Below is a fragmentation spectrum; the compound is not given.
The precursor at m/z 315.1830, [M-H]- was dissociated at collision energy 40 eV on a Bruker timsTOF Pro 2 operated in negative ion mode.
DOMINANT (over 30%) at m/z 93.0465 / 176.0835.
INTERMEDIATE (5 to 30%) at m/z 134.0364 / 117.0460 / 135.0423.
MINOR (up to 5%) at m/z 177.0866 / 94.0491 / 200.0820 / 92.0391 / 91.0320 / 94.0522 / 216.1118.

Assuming [M-H]-, subtracting the adduct gives 315.1830 + 1.0073 = 316.1903 Da for the neutral.
Formula: C17H24N4O2, +1.1 ppm, RDBE 8 (one of 19 candidates at 10 ppm).
The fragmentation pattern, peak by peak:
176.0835 C9H10N3O-, loss of C8H13NO
134.0364 C6H4N3O-, loss of C11H19NO
117.0460 C7H5N2-, loss of C10H18N2O2
93.0465 C5H5N2-, loss of C12H18N2O2
Proposed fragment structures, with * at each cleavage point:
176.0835 *Nc1ccc(C(=O)NCC=C)cn1
134.0364 *NC(=O)c1ccc(N*)nc1
93.0465 *Nc1ccc(*)cn1
The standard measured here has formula C17H24N4O2 and structure C=CCNC(=O)c1ccc(NC2CC(=O)N(C(C)(C)C)C2)nc1.
